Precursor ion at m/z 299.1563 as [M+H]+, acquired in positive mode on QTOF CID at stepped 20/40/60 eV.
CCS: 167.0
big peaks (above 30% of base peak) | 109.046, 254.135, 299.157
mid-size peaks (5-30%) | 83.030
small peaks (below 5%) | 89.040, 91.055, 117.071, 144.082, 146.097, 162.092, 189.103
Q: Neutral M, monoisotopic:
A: 298.1481
Q: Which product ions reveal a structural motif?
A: 109.046 = fluorobenzyl
Q: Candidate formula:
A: C18H19FN2O
Q: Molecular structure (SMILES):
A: NC(=O)C1(c2ccccc2)CCN(Cc2ccccc2F)C1
